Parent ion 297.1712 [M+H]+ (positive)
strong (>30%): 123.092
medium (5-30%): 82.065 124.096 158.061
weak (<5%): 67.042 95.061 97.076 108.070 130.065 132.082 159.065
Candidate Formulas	C17H20N4O (+0.7 ppm), C9H24N6O3S (+2.9 ppm), C13H26ClFN2O2 (-9.3 ppm); 20 CHNOPSFCl formulas within 10 ppm
Formula	C17H20N4O
Rdbe	10
Smiles	Cc1c(C(C)NC(=O)c2cn(C)c3ccccc23)cnn1C
Name	N-[1-(1,5-dimethyl-1H-pyrazol-4-yl)ethyl]-1-methyl-1H-indole-3-carboxamide
Instrument	Bruker timsTOF Pro 2
Collision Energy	40 eV
Ccs	179.4
